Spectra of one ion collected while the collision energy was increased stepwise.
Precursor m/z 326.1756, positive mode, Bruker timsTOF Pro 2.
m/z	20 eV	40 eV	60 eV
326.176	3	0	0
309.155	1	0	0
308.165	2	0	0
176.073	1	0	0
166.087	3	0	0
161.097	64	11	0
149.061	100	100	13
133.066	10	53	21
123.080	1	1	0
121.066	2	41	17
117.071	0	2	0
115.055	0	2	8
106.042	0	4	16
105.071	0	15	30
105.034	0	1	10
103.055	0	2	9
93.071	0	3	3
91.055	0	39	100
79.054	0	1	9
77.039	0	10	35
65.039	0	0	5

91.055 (C7H7+) becomes the base peak at high energy, while 149.061 (C9H9O2+) holds that role at low energy.
State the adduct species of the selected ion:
[M+H]+
What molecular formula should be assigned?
C20H23NO3
Deduced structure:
CCOc1cccc(C2CC2NC(=O)c2ccc(C)c(OC)c2)c1
Annotated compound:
N-[2-(3-ethoxyphenyl)cyclopropyl]-3-methoxy-4-methylbenzamide
